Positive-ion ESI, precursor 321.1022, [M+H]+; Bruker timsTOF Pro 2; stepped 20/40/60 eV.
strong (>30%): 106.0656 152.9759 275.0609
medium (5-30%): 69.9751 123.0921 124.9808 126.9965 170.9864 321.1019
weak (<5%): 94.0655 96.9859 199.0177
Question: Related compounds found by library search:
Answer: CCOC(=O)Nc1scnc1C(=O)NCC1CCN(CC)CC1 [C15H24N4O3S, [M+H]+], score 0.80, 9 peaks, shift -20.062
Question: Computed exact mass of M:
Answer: 320.0943
Question: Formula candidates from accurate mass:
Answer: C16H17ClF4 (-1.8 ppm), C14H16N4O3S (+1.9 ppm), C13H21ClN2O3S (-3.8 ppm), C7H16F3N6O3P (-7.6 ppm); 73 CHNOPSFCl formulas within 10 ppm
Question: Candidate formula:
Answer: C14H16N4O3S
Question: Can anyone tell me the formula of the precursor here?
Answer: C14H17N4O3S+
Question: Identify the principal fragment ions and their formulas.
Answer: 275.0609 C12H11N4O2S+; 152.9759 C5HN2O2S+; 106.0656 C7H8N+
Question: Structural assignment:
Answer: CCOC(=O)Nc1scnc1C(=O)NCCc1cccnc1
Question: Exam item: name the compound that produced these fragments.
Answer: ethyl N-(4-{[2-(pyridin-3-yl)ethyl]carbamoyl}-1,3-thiazol-5-yl)carbamate
